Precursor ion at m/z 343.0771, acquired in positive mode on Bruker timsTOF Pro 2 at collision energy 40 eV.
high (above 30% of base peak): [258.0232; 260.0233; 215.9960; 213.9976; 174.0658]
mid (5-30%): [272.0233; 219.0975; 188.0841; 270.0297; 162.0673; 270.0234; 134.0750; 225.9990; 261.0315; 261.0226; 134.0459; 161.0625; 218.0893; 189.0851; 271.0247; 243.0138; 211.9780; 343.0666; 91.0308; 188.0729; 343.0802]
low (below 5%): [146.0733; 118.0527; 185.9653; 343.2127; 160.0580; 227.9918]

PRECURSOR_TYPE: [M+H]+. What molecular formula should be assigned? C13H19BrN4O2. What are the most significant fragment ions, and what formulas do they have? 270.0234 C10H13BrN3O+, 258.0232 C9H13BrN3O+, 213.9976 C7H9BrN3+, 188.0841 C10H10N3O+, 174.0658 C9H8N3O+. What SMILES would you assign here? CN(C)CC(=O)Nc1cnc(N2CCOCC2)c(Br)c1.
